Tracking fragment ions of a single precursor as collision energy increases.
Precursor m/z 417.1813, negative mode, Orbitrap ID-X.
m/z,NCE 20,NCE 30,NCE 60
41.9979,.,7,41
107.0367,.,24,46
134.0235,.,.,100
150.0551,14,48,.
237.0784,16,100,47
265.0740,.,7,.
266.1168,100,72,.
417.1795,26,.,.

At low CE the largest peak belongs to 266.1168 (C17H16NO2-); by high CE, 134.0235 (C7H4NO2-) is largest.
ADDUCT: [M-H]-
FORMULA: C25H26N2O4
SMILES: CCOc1ccc(NC(=O)C(Cc2ccccc2)NC(=O)c2ccc(OC)cc2)cc1
